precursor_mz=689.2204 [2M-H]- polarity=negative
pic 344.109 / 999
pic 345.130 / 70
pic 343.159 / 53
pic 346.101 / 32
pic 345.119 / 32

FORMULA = C17H19N3O3S
PRECURSOR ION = C34H37N6O6S2-
INSTRUMENT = Bruker timsTOF Pro 2
COLLISION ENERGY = 20 eV
CCS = 252.5
